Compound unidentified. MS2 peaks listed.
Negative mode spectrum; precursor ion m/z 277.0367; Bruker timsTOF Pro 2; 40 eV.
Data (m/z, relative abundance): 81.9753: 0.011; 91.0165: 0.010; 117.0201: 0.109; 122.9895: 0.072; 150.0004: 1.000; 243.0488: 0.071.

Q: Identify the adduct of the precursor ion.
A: [M-H]-
Q: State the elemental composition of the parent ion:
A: C12H7F2N4S-
Q: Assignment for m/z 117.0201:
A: C5HN4-
Q: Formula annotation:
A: C12H8F2N4S
Q: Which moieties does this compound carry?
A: thioether; benzene ring; imidazole; pyrimidine; aryl fluoride
Q: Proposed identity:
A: 6-{[(3,5-difluorophenyl)methyl]sulfanyl}-9H-purine
Q: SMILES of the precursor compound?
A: Fc1cc(F)cc(CSc2ncnc3[nH]cnc23)c1
